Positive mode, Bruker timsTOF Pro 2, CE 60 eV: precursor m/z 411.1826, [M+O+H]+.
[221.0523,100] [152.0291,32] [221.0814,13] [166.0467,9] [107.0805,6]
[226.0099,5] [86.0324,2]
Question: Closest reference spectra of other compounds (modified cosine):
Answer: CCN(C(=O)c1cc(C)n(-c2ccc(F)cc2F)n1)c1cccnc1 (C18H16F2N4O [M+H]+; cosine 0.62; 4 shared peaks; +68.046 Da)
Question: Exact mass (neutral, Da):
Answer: 394.1816
Question: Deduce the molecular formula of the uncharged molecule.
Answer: C19H24F2N4O3
Question: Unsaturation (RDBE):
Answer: 9
Question: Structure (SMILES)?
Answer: Cc1cc(C(=O)N(C)CC(O)CN2CCOCC2)nn1-c1c(F)cccc1F
